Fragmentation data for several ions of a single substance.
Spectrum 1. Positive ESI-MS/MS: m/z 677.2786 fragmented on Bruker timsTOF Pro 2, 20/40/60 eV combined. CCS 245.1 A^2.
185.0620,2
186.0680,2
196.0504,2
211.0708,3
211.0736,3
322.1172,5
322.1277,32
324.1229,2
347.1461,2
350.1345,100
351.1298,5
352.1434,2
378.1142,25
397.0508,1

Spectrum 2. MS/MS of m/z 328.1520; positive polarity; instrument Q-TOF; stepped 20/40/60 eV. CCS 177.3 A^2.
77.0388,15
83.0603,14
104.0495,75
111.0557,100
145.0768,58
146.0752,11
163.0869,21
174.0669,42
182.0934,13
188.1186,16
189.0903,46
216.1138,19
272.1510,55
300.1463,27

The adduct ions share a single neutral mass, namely 327.1447 from 677.2786 as [2M+Na]+, 327.1447 from 328.1520 as [M+H]+.
Q: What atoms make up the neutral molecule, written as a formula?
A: C15H17N7O2
Q: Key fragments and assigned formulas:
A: from the [M+H]+ precursor, 182.0934 C8H12N3O2+; 111.0557 C5H7N2O+; 83.0603 C4H7N2+; 77.0388 C6H5+
Q: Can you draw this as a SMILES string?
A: Cc1noc(C(C)NC(=O)C(C)n2nnc(-c3ccccc3)n2)n1
